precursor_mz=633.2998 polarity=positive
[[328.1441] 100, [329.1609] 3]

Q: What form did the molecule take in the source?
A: [2M+Na]+
Q: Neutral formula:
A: C16H20FN3O2
Q: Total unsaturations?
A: 8
Q: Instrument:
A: Bruker timsTOF Pro 2
Q: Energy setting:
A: 40 eV
Q: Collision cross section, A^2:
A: 239.7
